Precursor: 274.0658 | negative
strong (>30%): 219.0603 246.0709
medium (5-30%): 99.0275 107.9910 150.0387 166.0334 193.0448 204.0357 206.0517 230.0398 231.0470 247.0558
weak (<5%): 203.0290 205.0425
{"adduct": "[M-H]-", "candidate_formulas": "C13H13N3O2S (+0.8 ppm), C13H10F5N (-1.0 ppm), C15H14ClNO2 (+6.4 ppm); 35 CHNOPSFCl formulas within 10 ppm", "formula": "C13H13N3O2S", "fragments": "246.0709 C12H12N3OS-, 230.0398 C11H8N3OS-, 193.0448 C9H9N2OS-", "smiles": "CC(C)c1csc2nc(Cc3cnoc3)[nH]c(=O)c12", "name": "2-[(1,2-oxazol-4-yl)methyl]-5-(propan-2-yl)-3H,4H-thieno[2,3-d]pyrimidin-4-one", "instrument": "Bruker timsTOF Pro 2", "collision_energy": "40 eV", "ccs": "164.5"}
